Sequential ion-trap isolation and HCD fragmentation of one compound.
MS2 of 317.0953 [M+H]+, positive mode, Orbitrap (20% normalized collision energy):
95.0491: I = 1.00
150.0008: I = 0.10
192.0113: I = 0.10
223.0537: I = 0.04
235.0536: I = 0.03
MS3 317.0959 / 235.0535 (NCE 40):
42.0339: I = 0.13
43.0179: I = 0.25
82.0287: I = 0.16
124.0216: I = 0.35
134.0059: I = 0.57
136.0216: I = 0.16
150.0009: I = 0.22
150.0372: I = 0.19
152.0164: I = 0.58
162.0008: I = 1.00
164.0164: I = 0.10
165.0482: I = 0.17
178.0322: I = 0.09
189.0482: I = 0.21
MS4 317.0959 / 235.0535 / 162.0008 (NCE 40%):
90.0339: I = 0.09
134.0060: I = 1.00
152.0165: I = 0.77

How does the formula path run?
C16H17N2O3S+, minus C5H6O gives C11H11N2O2S+, minus C3H7NO gives C8H4NOS+
Formula	C16H16N2O3S
Smiles	Cc1ccc(CN(C)C(=O)c2c(-c3cccs3)noc2C)o1
